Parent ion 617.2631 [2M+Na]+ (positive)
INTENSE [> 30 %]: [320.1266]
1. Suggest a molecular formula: C18H19NO3
2. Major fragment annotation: 320.1266 C18H19NNaO3+
3. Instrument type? Bruker timsTOF Pro 2
4. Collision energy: stepped 20/40/60 eV
5. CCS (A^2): 246.9
